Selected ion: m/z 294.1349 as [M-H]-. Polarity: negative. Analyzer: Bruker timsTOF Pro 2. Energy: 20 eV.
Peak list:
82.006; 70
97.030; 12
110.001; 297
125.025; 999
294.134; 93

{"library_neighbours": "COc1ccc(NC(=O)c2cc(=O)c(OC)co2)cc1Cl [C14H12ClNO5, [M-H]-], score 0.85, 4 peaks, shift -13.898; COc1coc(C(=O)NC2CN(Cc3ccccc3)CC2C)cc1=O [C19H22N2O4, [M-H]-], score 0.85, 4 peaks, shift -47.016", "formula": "C15H21NO5", "smiles": "COc1coc(C(=O)NCC2CC(C)OC(C)C2)cc1=O", "name": "N-[(2,6-dimethyloxan-4-yl)methyl]-5-methoxy-4-oxo-4H-pyran-2-carboxamide"}
